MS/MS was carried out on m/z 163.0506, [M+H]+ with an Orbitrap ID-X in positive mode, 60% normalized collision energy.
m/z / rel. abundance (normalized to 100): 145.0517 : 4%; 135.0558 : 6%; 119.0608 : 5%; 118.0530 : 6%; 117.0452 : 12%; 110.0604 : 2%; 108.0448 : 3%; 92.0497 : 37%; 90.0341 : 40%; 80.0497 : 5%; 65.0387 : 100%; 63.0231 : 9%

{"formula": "C8H6N2O2", "smiles": "O=C(O)c1cccc2[nH]ncc12", "name": "1H-Indazole-4-carboxylic Acid"}
